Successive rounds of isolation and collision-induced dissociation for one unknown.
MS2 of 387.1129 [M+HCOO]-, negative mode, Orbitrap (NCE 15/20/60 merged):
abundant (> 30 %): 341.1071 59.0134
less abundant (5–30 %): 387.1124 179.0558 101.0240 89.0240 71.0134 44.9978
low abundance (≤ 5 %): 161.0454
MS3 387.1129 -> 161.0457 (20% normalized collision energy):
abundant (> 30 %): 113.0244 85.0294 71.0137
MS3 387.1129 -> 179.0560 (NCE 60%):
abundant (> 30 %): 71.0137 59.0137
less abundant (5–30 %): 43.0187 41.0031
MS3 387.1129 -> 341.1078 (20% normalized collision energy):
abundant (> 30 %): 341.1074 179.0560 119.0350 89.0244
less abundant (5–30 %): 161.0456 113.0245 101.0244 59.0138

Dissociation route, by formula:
C13H23O13- -(C7H14O8)-> C6H9O5-
C13H23O13- -(C7H12O7)-> C6H11O6-
C13H23O13- -(CH2O2)-> C12H21O11-
What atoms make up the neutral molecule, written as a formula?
C12H22O11
Compound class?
Carbohydrates and carbohydrate conjugates
NPClassifier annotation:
Carbohydrates > Saccharides
Structure, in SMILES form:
OCC1OC(OC2OC(CO)C(O)C(O)C2O)C(O)C(O)C1O
Name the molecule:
trehalose
What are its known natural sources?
Caenorhabditis elegans, Streptomyces coelicolor, Streptomyces albidoflavus and others
